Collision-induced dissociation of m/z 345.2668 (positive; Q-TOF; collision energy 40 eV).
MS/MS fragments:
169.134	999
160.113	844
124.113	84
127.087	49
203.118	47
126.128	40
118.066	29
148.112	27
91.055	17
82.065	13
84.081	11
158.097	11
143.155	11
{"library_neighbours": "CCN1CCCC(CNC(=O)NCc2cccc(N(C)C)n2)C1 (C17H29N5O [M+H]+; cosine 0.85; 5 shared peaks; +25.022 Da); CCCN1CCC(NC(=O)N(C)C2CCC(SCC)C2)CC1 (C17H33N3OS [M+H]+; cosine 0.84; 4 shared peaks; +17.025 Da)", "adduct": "[M+H]+", "neutral_mass": "344.2576", "candidate_formulas": "C19H37ClN2O (+0.2 ppm), C17H33FN4O2 (+2.2 ppm), C20H32N4O (+5.6 ppm), C10H30F2N10O (+6.7 ppm), C22H33FN2 (-9.5 ppm); 11 CHNOPSFCl formulas within 10 ppm", "formula": "C20H32N4O", "fragments": "169.134 C9H17N2O+, 160.113 C11H14N+, 124.113 C8H14N+", "smiles": "C1(CNC(=O)NCc2ccccc2N2CCCC2)CCN(CCC)C1"}
